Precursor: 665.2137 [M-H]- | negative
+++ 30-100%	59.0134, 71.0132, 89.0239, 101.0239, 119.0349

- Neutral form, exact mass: 666.2219
- Identify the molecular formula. C24H42O21
- Identify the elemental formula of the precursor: C24H41O21-
- Annotate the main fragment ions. 119.0349 C4H7O4-; 101.0239 C4H5O3-; 89.0239 C3H5O3-; 71.0132 C3H3O2-; 59.0134 C2H3O2-
- Molecule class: Organooxygen compounds / Carbohydrates and carbohydrate conjugates
- Where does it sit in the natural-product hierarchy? Carbohydrates; Saccharides; Polysaccharides
- 2D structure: C1(COC2OC(COC3OC(COC4OC(CO)C(O)C(O)C4O)C(O)C(O)C3O)C(O)C(O)C2O)OC(O)C(O)C(O)C1O
- Compound: Isomaltotetraose
- Natural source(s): Lentinula edodes
- Which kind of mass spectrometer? Orbitrap ID-X
- CE: 60% (normalized)
